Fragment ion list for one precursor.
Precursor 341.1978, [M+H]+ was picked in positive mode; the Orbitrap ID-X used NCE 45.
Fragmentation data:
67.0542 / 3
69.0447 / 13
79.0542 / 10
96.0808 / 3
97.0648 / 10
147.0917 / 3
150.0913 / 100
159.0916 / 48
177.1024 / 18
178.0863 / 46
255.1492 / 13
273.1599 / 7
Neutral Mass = 340.1899
Precursor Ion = C19H25N4O2+
Fragments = 273.1599 C16H21N2O2+; 255.1492 C16H19N2O+; 177.1024 C10H13N2O+; 159.0916 C10H11N2+; 150.0913 C9H12NO+; 97.0648 C6H9O+; 79.0542 C6H7+; 69.0447 C3H5N2+
Formula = C19H24N4O2
Rdbe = 10
Groups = amide, alcohol, pyridine, imidazole
Smiles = O=C(NC1CC(Cn2ccnc2)CC1O)c1cc2c(cn1)CCCC2
